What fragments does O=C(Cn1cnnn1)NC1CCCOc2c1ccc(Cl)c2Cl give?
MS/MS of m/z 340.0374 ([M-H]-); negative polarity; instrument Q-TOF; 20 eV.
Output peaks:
312.031 999
252.981 246
240.078 104
212.989 89
340.037 80
276.054 74
98.035 57
284.034 26
Ion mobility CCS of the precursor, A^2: 194.3
